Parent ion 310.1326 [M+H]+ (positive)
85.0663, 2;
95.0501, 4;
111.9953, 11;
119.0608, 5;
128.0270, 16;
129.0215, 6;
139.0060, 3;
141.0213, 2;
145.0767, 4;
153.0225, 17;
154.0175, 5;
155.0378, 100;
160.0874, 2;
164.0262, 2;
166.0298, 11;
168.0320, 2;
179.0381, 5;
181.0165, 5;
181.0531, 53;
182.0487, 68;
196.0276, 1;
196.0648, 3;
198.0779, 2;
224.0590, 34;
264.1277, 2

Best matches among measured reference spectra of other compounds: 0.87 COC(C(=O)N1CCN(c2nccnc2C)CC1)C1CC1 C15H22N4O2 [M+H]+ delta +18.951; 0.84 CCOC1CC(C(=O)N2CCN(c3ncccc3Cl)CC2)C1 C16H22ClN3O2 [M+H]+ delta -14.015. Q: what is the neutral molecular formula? C15H20ClN3O2. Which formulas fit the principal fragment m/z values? 224.0590 C10H11ClN3O+, 182.0487 C8H9ClN3+, 181.0531 C9H10ClN2+, 155.0378 C7H8ClN2+, 153.0225 C7H6ClN2+. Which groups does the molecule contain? amide; alcohol; pyridine; piperazine; aryl chloride. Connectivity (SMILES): c1cnc(N2CCN(C(=O)C(C)(O)C3CC3)CC2)c(Cl)c1. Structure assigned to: 1-[4-(3-chloropyridin-2-yl)piperazin-1-yl]-2-cyclopropyl-2-hydroxypropan-1-one. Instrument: Bruker timsTOF Pro 2. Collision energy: 40 eV. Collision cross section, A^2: 165.8.
